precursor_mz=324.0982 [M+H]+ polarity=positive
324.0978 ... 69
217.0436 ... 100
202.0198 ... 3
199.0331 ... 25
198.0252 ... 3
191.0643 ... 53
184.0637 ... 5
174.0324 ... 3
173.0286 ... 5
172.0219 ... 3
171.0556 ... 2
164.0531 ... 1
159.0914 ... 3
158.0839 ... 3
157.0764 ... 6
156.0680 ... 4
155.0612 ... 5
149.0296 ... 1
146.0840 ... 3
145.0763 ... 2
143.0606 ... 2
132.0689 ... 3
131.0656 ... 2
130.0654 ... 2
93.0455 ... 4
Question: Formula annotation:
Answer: C15H15F2N3OS
Question: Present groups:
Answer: urea, pyridine, thiophene
Question: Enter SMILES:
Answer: Cc1cc(-c2ncccc2NC(=O)NC2CC(F)(F)C2)cs1
Question: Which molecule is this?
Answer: 3-(3,3-difluorocyclobutyl)-1-[2-(5-methylthiophen-3-yl)pyridin-3-yl]urea
Question: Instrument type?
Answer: Bruker timsTOF Pro 2
Question: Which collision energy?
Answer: stepped 20/40/60 eV
Question: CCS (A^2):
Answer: 175.9
